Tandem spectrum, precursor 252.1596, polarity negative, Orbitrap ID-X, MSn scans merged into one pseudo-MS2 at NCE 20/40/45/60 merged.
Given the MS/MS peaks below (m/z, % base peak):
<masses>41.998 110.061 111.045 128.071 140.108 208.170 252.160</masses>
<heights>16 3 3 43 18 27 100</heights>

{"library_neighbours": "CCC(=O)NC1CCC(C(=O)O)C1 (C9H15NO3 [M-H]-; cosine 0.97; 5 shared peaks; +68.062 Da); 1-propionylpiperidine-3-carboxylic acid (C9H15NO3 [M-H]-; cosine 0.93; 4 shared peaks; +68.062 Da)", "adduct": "[M-H]-", "candidate_formulas": "C8H24N5O2P (+0.5 ppm), C7H20FN7O2 (+2.5 ppm), C12H25F2NS (-2.8 ppm), C14H23NO3 (-3.6 ppm); 5 CHNOPSFCl formulas within 5 ppm", "formula": "C14H23NO3", "fragments": "208.170 C13H22NO-, 140.108 C8H14NO-, 128.071 C6H10NO2-", "neutral_losses": "CO2 (carbon dioxide) to 208.170", "groups": "carboxylic acid, amide", "smiles": "O=C(O)C1CCC(NC(=O)C2CCCCCC2)C1"}
